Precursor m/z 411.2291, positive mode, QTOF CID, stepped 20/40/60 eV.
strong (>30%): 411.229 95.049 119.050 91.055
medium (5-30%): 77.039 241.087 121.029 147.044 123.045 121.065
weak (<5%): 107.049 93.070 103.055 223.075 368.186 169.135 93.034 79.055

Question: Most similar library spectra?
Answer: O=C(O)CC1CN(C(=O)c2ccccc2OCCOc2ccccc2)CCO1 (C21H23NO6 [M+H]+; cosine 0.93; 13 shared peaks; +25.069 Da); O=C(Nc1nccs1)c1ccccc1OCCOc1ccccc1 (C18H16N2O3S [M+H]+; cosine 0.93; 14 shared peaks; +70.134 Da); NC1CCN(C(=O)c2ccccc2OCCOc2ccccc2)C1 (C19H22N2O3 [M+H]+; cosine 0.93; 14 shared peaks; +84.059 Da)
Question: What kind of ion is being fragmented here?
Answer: [M+H]+
Question: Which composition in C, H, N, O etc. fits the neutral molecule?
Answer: C24H30N2O4
Question: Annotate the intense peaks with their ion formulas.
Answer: 119.050 C8H7O+; 95.049 C6H7O+; 91.055 C7H7+
Question: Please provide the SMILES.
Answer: O=C(c1ccccc1OCCOc1ccccc1)N1CCN(CC2CCCO2)CC1
